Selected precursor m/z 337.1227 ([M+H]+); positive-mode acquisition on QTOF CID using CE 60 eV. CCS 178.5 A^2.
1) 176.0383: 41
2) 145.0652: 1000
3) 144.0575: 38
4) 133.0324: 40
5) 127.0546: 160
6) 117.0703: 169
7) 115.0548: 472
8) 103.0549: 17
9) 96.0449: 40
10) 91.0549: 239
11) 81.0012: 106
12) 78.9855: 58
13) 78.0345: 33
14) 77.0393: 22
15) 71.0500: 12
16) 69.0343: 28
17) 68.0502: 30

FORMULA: C16H20N2O4S
FRAGMENTS: 145.0652 C10H9O+, 127.0546 C10H7+, 117.0703 C9H9+, 115.0548 C9H7+, 91.0549 C7H7+
SMILES: Cc1c(CNC(=O)N2CCC(S(C)(=O)=O)C2)oc2ccccc12
